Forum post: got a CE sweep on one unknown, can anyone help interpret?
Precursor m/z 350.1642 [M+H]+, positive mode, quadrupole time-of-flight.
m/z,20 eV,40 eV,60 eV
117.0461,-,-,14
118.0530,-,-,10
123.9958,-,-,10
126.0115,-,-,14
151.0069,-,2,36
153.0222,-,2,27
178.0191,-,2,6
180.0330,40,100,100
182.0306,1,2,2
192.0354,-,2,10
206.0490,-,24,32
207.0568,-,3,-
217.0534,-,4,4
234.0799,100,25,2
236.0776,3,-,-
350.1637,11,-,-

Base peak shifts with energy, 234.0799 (C12H13ClN3+) first, then 180.0330 (C8H7ClN3+) at the top of the ramp.
fragments	234.0799 C12H13ClN3+; 206.0490 C10H9ClN3+; 180.0330 C8H7ClN3+; 153.0222 C7H6ClN2+; 151.0069 C7H4ClN2+; 126.0115 C6H5ClN+; 123.9958 C6H3ClN+; 118.0530 C7H6N2+
formula	C18H24ClN3O2
smiles	Cc1c(Cl)cnc(N2CCC(OCC3CCCCO3)CC2)c1C#N
name	5-chloro-4-methyl-2-{4-[(oxan-2-yl)methoxy]piperidin-1-yl}pyridine-3-carbonitrile
